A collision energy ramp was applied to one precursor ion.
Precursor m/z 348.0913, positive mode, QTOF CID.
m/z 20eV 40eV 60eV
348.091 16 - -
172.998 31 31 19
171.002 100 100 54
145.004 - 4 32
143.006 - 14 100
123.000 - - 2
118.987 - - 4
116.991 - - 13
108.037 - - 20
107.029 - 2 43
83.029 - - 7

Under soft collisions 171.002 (C8H5ClFO+) leads; under hard collisions 143.006 (C7H5ClF+) leads.
{"adduct": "[M+H]+", "fragments": "171.002 C8H5ClFO+, 143.006 C7H5ClF+, 108.037 C7H5F+, 107.029 C7H4F+", "formula": "C17H15ClFN3O2", "smiles": "Cc1ccc(-c2n[nH]c(NC(=O)c3ccc(C)c(Cl)c3F)c2C)o1", "name": "3-chloro-2-fluoro-4-methyl-N-[4-methyl-3-(5-methylfuran-2-yl)-1H-pyrazol-5-yl]benzamide"}
